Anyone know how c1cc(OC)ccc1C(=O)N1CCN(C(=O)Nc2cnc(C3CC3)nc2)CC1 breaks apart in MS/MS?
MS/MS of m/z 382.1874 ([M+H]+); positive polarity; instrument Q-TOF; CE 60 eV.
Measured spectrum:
77.0393 410
79.0298 60
79.0550 35
92.0264 161
106.0405 95
107.0496 289
107.0612 71
134.0353 363
135.0450 999
152.0459 25
162.0666 575
Ion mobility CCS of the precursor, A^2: 195.3
